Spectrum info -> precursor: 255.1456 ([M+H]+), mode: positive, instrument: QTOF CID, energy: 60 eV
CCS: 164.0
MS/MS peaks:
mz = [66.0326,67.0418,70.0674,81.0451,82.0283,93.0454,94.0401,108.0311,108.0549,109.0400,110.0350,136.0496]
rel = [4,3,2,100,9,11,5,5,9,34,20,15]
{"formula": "C11H18N4O3", "groups": "alcohol; methoxy; urea; pyrazole", "smiles": "COCCn1cc(NC(=O)N2CC(C)(O)C2)cn1"}
